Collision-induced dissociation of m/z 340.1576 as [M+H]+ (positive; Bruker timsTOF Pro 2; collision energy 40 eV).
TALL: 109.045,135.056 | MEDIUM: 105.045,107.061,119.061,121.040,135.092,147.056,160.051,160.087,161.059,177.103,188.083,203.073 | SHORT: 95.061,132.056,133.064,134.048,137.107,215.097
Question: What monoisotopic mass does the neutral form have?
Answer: 339.1495
Question: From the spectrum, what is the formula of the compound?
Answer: C18H18FN5O
Question: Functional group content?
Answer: amide, benzene ring, pyridine, aryl fluoride
Question: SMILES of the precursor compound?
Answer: CC(C)N(C(=O)c1cn(Cc2cccc(F)c2)nn1)c1cccnc1
